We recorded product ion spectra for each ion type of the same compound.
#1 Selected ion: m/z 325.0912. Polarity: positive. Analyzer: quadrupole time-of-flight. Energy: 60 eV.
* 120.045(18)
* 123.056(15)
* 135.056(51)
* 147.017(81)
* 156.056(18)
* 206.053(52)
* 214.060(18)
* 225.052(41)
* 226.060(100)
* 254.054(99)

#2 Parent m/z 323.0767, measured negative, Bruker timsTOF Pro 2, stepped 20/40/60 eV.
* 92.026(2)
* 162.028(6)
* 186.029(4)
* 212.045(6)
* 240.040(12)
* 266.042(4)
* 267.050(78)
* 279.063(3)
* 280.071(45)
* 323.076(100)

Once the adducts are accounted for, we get 324.0839 from 325.0912 as [M+H]+; 324.0840 from 323.0767 as [M-H]-.
formula	C14H11F3N4O2
fragments	from the [M+H]+ precursor, 254.054 C11H7F3N3O+, 226.060 C10H7F3N3+, 156.056 C9H6N3+, 147.017 C5H2F3N2+, 120.045 C7H6NO+
smiles	CC1Oc2ccc(Nc3nccc(C(F)(F)F)n3)cc2NC1=O
name	2-methyl-6-{[4-(trifluoromethyl)pyrimidin-2-yl]amino}-3,4-dihydro-2H-1,4-benzoxazin-3-one
